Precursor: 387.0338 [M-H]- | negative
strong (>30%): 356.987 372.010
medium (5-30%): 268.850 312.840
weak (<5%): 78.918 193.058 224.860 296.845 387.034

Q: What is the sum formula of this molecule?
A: C18H17BrN2O3
Q: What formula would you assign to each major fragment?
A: 372.010 C17H13BrN2O3-; 356.987 C16H10BrN2O3-
Q: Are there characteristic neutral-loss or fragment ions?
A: 78.918 = bromide
Q: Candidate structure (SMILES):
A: COc1cc(Nc2ccnc3ccc(Br)cc23)cc(OC)c1OC
Q: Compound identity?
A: SGC-GAK-1
Q: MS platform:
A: Orbitrap ID-X
Q: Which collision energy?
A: NCE 30
